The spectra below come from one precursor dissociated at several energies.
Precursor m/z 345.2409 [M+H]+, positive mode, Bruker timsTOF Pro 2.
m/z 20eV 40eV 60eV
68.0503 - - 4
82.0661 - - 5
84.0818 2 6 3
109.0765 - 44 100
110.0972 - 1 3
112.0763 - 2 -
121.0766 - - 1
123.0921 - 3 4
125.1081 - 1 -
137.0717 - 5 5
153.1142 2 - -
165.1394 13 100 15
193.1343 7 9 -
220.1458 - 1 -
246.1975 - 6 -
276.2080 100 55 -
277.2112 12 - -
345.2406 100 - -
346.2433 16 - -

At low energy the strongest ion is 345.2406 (C18H29N6O+), but at high energy 109.0765 (C6H9N2+) outgrows it.
FRAGMENTS: 276.2080 C16H26N3O+, 165.1394 C10H17N2+, 109.0765 C6H9N2+
FORMULA: C18H28N6O
SMILES: Cc1nn(CC(C)C)c(C)c1CC(=O)N1CCCC1Cn1ccnn1
